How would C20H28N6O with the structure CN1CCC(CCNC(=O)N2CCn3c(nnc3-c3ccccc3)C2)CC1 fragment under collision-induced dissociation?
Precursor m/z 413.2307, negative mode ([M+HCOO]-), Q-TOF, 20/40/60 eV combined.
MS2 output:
STRONG (above 30% of base peak) at m/z 199.099, 367.224.
MEDIUM (5-30%) at m/z 157.065, 158.074.
WEAK (below 5%) at m/z 172.090.
Collision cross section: 200.9
